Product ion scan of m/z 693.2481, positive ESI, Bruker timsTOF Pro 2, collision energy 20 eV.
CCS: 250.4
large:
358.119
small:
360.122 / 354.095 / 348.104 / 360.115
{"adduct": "[2M+Na]+", "formula": "C16H21N3O3S", "fragments": "358.119 C16H21N3NaO3S+"}
